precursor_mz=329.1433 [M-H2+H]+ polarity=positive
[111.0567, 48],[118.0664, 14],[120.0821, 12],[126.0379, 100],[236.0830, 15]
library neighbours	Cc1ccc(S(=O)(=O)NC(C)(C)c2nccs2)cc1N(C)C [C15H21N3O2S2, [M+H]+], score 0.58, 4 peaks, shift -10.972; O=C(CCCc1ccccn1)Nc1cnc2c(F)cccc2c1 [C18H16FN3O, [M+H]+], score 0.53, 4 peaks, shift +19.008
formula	C17H22N4OS
fragments	126.0379 C6H8NS+; 120.0821 C8H10N+; 118.0664 C8H8N+; 111.0567 C5H7N2O+
rdbe	9
smiles	C1CN(C(=O)NCC(C)c2nccs2)CCN1c1ccccc1
instrument	Bruker timsTOF Pro 2
collision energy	40 eV
ccs	167.0
